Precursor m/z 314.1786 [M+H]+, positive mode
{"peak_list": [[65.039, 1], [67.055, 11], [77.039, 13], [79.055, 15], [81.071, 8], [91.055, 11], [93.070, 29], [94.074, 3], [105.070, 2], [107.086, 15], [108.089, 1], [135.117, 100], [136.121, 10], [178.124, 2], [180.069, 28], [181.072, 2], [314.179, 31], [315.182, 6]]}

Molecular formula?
C16H27NO3S
Candidate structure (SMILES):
CC(C)CS(=O)(=O)CC(=O)NC1CC2CC1C1CCCC21
Instrument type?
Bruker timsTOF Pro 2
Energy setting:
stepped 20/40/60 eV
Collision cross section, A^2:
180.2
